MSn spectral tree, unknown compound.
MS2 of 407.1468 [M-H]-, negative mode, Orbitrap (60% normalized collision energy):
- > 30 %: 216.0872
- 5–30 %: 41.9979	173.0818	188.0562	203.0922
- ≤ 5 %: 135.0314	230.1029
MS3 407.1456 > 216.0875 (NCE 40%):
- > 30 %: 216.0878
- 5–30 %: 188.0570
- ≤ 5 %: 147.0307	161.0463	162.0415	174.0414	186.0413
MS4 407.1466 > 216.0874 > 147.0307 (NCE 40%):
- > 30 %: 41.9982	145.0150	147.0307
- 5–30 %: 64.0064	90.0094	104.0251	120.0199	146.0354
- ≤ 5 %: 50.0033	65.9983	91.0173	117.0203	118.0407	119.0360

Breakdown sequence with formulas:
C20H19N6O4- -(C10H9NO3)-> C10H10N5O- -(C4H7N)-> C6H3N4O-
FORMULA: C20H20N6O4
CLASS: Benzoic acids and derivatives
SMILES: COC(=O)c1ccc(NC(=O)Cn2cnc3nc(N4CCCC4)ncc3c2=O)cc1
